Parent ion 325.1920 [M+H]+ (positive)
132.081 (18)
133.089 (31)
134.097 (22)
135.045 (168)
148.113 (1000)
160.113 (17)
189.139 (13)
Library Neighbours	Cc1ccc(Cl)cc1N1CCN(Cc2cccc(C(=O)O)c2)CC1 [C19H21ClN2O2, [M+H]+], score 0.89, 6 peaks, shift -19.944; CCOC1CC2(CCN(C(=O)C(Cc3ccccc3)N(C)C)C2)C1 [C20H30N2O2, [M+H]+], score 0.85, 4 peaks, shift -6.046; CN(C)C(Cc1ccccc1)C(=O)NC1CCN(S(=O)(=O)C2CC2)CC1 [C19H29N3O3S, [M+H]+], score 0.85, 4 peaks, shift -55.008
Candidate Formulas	C15H27F3N2S (+0.1 ppm), C19H29ClO2 (-2.7 ppm), C20H24N2O2 (+2.9 ppm); 27 CHNOPSFCl formulas within 10 ppm
Formula	C20H24N2O2
Name	3-{[4-(2,3-dimethylphenyl)piperazin-1-yl]methyl}benzoic acid
Smiles	C1CN(Cc2cccc(C(=O)O)c2)CCN1c1cccc(C)c1C
Instrument	Bruker timsTOF Pro 2
Collision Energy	40 eV
Ccs	187.0
